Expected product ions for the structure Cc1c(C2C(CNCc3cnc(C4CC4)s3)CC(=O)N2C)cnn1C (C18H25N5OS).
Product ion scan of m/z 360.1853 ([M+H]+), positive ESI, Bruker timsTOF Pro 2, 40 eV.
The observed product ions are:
**HIGH, 30-100%** 138.0375 [C7H8NS+]
**MID, 5-30%** 93.0574 [C6H7N+] / 94.0655 [C6H8N+] / 105.0578 [C7H7N+] / 111.0265 / 123.0147 [C6H5NS+] / 135.0915 [C8H11N2+] / 167.0647 [C8H11N2S+] / 194.1293 [C10H16N3O+]
**LOW, 0-5%** 70.9950 / 86.0972 [C5H12N+] / 104.0494 [C7H6N+] / 126.0384 [C6H8NS+] / 163.0890 / 167.0607 / 263.1508
Collision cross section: 187.3
